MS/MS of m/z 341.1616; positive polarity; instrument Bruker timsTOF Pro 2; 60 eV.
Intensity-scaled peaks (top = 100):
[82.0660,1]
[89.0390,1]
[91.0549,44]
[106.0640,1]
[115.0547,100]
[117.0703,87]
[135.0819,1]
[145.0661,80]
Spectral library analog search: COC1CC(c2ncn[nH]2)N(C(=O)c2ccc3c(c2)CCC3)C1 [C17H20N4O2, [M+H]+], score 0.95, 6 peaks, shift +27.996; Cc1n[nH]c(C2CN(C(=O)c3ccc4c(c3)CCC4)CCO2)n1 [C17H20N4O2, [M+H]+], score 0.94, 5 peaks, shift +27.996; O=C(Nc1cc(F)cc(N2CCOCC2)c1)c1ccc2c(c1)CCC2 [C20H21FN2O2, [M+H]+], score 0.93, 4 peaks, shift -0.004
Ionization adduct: [M+H]+
Neutral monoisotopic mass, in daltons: 340.1535
What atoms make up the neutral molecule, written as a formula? C18H20N4O3
Top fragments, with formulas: 145.0661 C10H9O+, 117.0703 C9H9+, 115.0547 C9H7+, 91.0549 C7H7+
Are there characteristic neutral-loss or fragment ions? 91.0549 = benzyl/tropylium
Best-matching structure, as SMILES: O=C(NC1CC(C(=O)O)CC1n1ccnn1)c1ccc2c(c1)CCC2
Can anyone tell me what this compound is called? (3R,4S)-3-(2,3-dihydro-1H-indene-5-amido)-4-(1H-1,2,3-triazol-1-yl)cyclopentane-1-carboxylic acid
